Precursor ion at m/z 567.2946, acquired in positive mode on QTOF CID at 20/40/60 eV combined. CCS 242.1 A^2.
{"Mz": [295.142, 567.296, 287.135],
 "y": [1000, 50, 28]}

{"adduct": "[2M+Na]+", "formula": "C16H20N2O2", "precursor_ion": "C32H40N4NaO4+"}
